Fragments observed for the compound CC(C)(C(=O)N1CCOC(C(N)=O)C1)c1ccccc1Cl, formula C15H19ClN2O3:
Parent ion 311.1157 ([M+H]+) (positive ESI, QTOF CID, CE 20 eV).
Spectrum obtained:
ABUNDANT (> 30 %):
153.0472
LESS ABUNDANT (5–30 %):
311.1167 / 131.0821 / 125.0159
CCS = 162.9
